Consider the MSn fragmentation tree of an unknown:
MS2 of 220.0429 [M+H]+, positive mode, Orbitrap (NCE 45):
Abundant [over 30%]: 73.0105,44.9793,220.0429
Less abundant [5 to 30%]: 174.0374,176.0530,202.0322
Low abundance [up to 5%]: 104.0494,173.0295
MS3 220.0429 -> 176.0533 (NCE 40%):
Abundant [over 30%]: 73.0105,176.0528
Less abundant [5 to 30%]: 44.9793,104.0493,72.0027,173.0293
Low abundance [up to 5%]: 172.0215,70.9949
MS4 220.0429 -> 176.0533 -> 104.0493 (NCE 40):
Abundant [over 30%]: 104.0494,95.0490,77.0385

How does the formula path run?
C11H10NO2S+ -(CO2)-> C10H10NS+
formula	C11H9NO2S
smiles	Cc1cnc(-c2cccc(C(=O)O)c2)s1
